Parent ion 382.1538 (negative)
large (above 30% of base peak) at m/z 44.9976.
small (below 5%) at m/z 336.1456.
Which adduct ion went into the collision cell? [M+HCOO]-. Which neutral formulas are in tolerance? C17H24ClN3O2 (-0.3 ppm), C14H27NO6S (-0.9 ppm), C12H21F2N5O4 (-1.7 ppm), C13H22F3N5S (+2.4 ppm), C10H21ClFN9O (+4.3 ppm); 17 CHNOPSFCl formulas within 5 ppm. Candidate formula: C17H24ClN3O2. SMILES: O=C(NCc1ccc(Cl)cc1)NC1CCN(C2CCOCC2)C1. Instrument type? Orbitrap ID-X. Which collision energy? 20% (normalized).
